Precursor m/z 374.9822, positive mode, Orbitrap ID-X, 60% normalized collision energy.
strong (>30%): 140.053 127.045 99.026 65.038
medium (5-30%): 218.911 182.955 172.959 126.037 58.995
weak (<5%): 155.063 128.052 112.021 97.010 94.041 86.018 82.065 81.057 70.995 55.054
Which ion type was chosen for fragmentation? [M+H]+. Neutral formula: C13H15BrN2O2S2. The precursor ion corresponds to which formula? C13H16BrN2O2S2+. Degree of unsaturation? 7. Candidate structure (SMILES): Cc1nc(C)c(CCNS(=O)(=O)c2ccc(Br)cc2)s1.
